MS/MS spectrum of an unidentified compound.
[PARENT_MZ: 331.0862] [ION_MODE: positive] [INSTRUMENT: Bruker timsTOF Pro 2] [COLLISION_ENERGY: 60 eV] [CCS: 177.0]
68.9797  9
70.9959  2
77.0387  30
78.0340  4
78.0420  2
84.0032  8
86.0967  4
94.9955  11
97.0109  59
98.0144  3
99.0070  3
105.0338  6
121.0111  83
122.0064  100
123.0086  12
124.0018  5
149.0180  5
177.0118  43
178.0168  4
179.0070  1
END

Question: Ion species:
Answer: [M+H]+
Question: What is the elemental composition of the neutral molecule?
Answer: C15H14N4O3S
Question: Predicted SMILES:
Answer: O=C1CC(N(C(=O)c2cc(-c3cccs3)n[nH]2)C2CC2)C(=O)N1
